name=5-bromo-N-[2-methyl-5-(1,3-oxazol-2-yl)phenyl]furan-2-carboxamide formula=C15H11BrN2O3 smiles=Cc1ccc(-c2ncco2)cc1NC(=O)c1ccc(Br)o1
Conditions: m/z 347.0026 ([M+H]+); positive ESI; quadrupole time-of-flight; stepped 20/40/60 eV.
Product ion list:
m/z, Int., assignment
77.0396, 20, C6H5+
103.0550, 43, 
116.9339, 170, C3H2Br+
118.0658, 24, C8H8N+
130.0658, 59, C9H8N+
144.9289, 35, C4H2BrO+
145.0768, 21, C9H9N2+
146.0607, 21, C9H8NO+
158.0600, 120, C10H8NO+
172.9237, 734, C5H2BrO2+
173.0711, 115, C10H9N2O+
201.0667, 100, C11H9N2O2+
211.0870, 42, C13H11N2O+
221.0712, 31, C14H9N2O+
239.0818, 167, C14H11N2O2+
347.0035, 999, C15H12BrN2O3+
Collision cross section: 174.4
